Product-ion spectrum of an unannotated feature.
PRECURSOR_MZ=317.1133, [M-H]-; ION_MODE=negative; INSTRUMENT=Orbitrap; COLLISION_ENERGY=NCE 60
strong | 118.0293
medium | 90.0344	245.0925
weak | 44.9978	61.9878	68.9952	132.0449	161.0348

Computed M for [M-H]-: 317.1133 + 1.0073 = 318.1206
The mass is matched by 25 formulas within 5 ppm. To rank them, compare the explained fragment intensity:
C10H19N6O4P +0.1 ppm, 99%
C9H15FN8O4 +1.7 ppm, 99%
C16H18N2O5 -3.1 ppm, 99%
C14H20F2N2O2S -2.4 ppm, 97%
Equal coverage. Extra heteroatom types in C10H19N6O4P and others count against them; C16H18N2O5 stands (-3.1 ppm, RDBE 9).
Product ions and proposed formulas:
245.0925 C13H13N2O3-, loss of C3H4O2
118.0293 C7H4NO-, loss of C9H13NO4
90.0344 C6H4N-, loss of C10H13NO5
Output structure O=C(O)CCN(C(=O)c1nccc2occc12)C1CCOCC1, formula C16H18N2O5.
